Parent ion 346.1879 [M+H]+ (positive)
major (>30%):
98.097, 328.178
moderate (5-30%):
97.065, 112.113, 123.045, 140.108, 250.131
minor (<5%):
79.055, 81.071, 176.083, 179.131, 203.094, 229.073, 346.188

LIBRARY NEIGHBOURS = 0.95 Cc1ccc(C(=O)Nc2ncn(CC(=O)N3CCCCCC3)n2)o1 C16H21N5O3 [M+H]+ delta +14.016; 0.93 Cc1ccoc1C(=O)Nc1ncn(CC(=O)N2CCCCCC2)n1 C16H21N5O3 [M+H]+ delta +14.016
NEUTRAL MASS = 345.1801
CANDIDATE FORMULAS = C9H25ClFN9O2 (+0.7 ppm), C17H23N5O3 (+1.5 ppm), C16H28ClN3O3 (-3.8 ppm), C13H27F3N3O2P (+3.8 ppm), C11H25F2N5O5 (-5.1 ppm); 37 CHNOPSFCl formulas within 10 ppm
FORMULA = C17H23N5O3
SMILES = CCc1ccc(C(=O)Nc2ncn(CC(=O)N3CCCCCC3)n2)o1
INSTRUMENT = Bruker timsTOF Pro 2
COLLISION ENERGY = 40 eV
CCS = 190.9
